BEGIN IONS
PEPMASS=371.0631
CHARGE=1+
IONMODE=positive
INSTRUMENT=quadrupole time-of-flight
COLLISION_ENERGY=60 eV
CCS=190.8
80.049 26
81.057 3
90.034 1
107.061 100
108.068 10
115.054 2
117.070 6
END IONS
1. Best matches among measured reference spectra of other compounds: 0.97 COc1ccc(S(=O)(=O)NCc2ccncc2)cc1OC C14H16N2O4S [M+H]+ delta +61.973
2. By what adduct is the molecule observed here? [M+H]+
3. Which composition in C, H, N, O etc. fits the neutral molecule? C16H16ClFN2O3S
4. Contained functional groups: amide; aniline nitrogen; sulfonamide; benzene ring; aryl fluoride; aryl chloride
5. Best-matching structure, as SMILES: CC(C)C(=O)Nc1ccc(NS(=O)(=O)c2ccc(F)c(Cl)c2)cc1
